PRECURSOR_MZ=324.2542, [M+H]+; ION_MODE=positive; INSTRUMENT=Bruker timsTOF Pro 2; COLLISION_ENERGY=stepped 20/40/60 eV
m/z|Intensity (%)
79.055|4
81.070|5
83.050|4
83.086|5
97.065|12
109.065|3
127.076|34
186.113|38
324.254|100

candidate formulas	C19H33NO3 (+2.7 ppm), C13H34N5O2P (+5.9 ppm), C12H30FN7O2 (+7.5 ppm); 9 CHNOPSFCl formulas within 10 ppm
formula	C19H33NO3
precursor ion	C19H34NO3+
groups	amide
smiles	O1CC2COCCC2C1C(=O)N(C)C1CCC(C(C)(C)C)CC1
